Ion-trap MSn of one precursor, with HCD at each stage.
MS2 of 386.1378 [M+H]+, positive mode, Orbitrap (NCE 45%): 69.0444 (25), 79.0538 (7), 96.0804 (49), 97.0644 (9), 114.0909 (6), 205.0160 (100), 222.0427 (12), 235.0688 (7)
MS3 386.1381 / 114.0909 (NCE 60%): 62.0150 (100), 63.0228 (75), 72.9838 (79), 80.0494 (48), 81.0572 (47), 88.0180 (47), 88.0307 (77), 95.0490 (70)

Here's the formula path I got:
C19H21ClN5O2+, minus C13H9ClN4O gives C6H12NO+
FORMULA	C19H20ClN5O2
SMILES	O=C(NC1CC(Cn2ccnc2)CC1O)c1cn[nH]c1-c1ccc(Cl)cc1
